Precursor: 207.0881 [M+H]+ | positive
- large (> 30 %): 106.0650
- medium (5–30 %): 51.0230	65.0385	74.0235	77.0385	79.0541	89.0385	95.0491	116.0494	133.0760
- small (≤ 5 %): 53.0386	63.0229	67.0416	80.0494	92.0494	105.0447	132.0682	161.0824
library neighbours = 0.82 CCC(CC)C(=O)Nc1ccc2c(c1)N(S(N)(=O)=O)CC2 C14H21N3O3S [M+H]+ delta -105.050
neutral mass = 206.0804
candidate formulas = C9H10N4O2 (+2.2 ppm), C6H11FN4O3 (-3.4 ppm), C9H18OS2 (+4.4 ppm)
formula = C9H10N4O2
fragments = 161.0824 C8H9N4+, 116.0494 C8H6N+, 89.0385 C7H5+, 79.0541 C6H7+, 77.0385 C6H5+, 74.0235 C2H4NO2+
groups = carboxylic acid; primary amine; benzene ring
name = 4-Azido-L-phenylalanine
smiles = [N-]=[N+]=Nc1ccc(CC(N)C(=O)O)cc1
instrument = Orbitrap ID-X, MSn scans merged into one pseudo-MS2
collision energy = merged NCE 15/20/40/60
